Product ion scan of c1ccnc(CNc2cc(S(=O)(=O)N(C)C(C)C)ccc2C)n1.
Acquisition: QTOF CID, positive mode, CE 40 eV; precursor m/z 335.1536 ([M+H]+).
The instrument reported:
198.1027 520 C12H12N3+
197.0946 32
183.0795 458
182.0810 85
181.0763 136 C12H9N2+
171.0918 999
170.0817 79
169.0759 61 C11H9N2+
156.0685 236
144.0807 118
120.0811 43 C8H10N+
118.0656 36 C8H8N+
106.0655 123 C7H8N+
94.0528 116 C5H6N2+
91.0546 40 C7H7+
81.0451 45 C4H5N2+
CCS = 178.8
